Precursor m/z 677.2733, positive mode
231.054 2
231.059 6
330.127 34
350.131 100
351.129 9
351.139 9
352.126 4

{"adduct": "[2M+Na]+", "formula": "C15H22FN3O2S", "groups": "alcohol; urea; pyrrolidine; thiazole", "smiles": "O=C(NCCc1nc2c(s1)CCCC2)N1CCC(F)(CO)C1", "instrument": "Bruker timsTOF Pro 2", "collision_energy": "60 eV", "ccs": "254.4"}
